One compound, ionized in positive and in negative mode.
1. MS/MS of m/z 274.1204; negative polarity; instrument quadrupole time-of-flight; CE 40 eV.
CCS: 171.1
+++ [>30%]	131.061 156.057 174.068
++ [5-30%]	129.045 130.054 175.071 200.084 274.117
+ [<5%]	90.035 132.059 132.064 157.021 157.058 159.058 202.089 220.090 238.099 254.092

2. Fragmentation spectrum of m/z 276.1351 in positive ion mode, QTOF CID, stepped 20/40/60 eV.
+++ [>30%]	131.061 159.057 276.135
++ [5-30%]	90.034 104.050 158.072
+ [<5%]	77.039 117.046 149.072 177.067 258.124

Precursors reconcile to 275.1277 from 274.1204 as [M-H]-, 275.1278 from 276.1351 as [M+H]+.
Neutral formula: C14H17N3O3
Assigned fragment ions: from the [M+H]+ precursor, 159.057 C9H7N2O+, 158.072 C9H8N3+, 131.061 C8H7N2+, 90.034 C6H4N+
Inferred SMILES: Cc1nc2c(C(=O)NC3CC(O)C(O)C3)cccc2[nH]1
